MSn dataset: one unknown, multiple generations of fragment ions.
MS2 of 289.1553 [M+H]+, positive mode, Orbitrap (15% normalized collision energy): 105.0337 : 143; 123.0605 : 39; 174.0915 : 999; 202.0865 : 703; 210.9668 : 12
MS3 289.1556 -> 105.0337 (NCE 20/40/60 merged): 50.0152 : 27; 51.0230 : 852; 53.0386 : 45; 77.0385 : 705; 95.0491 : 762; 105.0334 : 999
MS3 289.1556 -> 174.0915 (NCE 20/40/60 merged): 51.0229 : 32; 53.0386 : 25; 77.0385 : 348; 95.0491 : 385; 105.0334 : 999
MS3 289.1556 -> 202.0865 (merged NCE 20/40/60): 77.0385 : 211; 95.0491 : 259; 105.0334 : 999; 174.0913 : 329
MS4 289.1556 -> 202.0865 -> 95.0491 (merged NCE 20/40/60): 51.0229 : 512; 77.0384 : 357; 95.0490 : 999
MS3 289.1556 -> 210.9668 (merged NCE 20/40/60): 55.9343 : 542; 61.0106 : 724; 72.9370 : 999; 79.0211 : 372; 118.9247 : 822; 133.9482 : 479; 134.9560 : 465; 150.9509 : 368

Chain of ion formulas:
C16H21N2O3+ -(C9H16N2O2)-> C7H5O+
C16H21N2O3+ -(C5H9NO2)-> C11H12NO+
C16H21N2O3+ -(C4H9NO)-> C12H12NO2+ -(C6H5NO)-> C6H7O+
Which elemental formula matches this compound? C16H20N2O3
Connectivity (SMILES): C1CCN(C(=O)c2ccccc2)C1C(=O)N1CCOCC1
